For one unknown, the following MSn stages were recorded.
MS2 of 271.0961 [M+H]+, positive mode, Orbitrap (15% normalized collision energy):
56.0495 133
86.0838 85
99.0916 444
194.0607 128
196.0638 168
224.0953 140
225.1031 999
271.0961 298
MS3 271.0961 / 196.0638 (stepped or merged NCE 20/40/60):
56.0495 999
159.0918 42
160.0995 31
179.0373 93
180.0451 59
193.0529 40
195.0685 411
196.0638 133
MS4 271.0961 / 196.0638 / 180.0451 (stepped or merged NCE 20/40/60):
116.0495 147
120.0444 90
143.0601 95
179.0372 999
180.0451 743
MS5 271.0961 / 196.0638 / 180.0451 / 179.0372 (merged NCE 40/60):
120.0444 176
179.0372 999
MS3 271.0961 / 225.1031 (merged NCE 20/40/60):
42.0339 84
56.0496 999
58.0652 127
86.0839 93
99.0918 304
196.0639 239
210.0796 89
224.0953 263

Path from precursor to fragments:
C11H16ClN4O2+, minus C2H5NO2 gives C9H11ClN3+, minus H2N gives C9H9ClN2+, minus H gives C9H8ClN2+
C11H16ClN4O2+, minus NO2 gives C11H16ClN3+
{"formula": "C11H15ClN4O2", "smiles": "CCN(Cc1ccc(Cl)nc1)C(=C[N+](=O)[O-])NC", "name": "Nitenpyram"}
